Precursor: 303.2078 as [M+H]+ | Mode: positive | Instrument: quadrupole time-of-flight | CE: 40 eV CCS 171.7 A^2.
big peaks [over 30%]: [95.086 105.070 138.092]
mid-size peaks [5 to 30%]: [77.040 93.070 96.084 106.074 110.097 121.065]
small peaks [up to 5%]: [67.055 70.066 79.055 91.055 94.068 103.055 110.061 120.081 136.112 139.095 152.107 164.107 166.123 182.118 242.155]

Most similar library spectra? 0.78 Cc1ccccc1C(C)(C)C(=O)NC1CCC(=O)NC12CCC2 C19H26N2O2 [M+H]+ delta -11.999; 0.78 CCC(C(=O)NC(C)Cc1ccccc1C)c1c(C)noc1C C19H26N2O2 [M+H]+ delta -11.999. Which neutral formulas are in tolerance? C11H26N8S (+1.4 ppm), C16H31O3P (-1.8 ppm), C18H26N2O2 (+3.6 ppm), C11H23FN8O (+8.7 ppm); 13 CHNOPSFCl formulas within 10 ppm. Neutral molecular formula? C18H26N2O2. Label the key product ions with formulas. 138.092 C8H12NO+, 121.065 C8H9O+, 110.097 C7H12N+, 105.070 C8H9+, 95.086 C7H11+, 93.070 C7H9+, 79.055 C6H7+, 77.040 C6H5+. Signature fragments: 91.055 = benzyl/tropylium; 77.040 = phenyl. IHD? 7. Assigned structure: N(C(=O)C1(C2(O)CCN(C)CC2)CC1)C(C)c1ccccc1.
